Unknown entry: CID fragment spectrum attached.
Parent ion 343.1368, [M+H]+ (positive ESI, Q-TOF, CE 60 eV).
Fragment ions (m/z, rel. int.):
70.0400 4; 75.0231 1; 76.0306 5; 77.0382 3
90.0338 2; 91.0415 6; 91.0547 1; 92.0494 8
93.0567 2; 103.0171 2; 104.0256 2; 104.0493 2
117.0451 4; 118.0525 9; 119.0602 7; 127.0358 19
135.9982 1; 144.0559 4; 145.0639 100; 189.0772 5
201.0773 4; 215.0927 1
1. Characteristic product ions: 77.0382 = phenyl
2. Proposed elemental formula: C18H16F2N4O
3. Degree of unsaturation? 12
4. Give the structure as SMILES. CC(Cc1c(F)cccc1F)NC(=O)c1cccc(-n2cncn2)c1
